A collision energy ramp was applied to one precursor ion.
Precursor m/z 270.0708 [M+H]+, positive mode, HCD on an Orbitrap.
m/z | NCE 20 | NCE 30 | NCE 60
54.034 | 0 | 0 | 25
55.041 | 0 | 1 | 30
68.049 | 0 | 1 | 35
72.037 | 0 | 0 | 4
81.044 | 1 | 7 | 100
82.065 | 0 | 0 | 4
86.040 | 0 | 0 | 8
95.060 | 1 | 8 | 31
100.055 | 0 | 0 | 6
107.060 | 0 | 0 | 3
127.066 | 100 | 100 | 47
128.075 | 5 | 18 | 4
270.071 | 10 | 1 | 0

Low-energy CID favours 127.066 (C6H8FN2+), whereas high-energy CID favours 81.044 (C4H5N2+).
Fragment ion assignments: 128.075 C6H9FN2+; 127.066 C6H8FN2+; 95.060 C5H7N2+; 81.044 C4H5N2+
Molecular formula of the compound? C11H12FN3O2S
Suggested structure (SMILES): O=S(=O)(Cc1cnn(CCF)c1)c1ccccn1
